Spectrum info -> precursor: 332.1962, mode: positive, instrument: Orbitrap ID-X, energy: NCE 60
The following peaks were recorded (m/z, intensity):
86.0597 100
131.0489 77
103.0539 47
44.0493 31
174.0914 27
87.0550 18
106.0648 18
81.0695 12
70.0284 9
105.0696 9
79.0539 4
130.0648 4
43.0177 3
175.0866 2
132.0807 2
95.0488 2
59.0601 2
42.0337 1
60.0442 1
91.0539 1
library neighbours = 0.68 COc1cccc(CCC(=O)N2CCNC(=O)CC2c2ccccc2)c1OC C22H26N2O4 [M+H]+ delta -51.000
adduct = [M+H]+
formula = C18H25N3O3
fragments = 174.0914 C11H12NO+; 131.0489 C9H7O+; 106.0648 C7H8N+; 103.0539 C8H7+; 87.0550 C3H7N2O+; 86.0597 C4H8NO+; 81.0695 C6H9+; 44.0493 C2H6N+
smiles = O=C1CC(c2ccccc2)N(C(=O)NC2CCC(O)CC2)CCN1
